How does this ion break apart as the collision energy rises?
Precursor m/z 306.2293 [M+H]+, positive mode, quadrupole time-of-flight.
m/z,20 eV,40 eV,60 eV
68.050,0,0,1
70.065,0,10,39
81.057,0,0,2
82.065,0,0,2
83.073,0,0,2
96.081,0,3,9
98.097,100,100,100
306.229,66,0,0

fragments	98.097 C6H12N+, 70.065 C4H8N+
formula	C16H27N5O
smiles	CCn1ccnc1C(=O)N1CCN(C2CCCN(C)C2)CC1
